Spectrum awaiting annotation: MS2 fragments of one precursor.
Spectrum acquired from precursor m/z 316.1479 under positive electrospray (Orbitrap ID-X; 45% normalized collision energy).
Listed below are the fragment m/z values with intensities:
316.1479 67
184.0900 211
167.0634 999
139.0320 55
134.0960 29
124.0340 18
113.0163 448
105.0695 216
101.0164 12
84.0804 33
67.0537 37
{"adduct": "[M+H]+", "formula": "C17H21N3OS", "smiles": "Cc1nc(C)c(CN2CC3CC(C2)c2cccc(=O)n2C3)s1"}
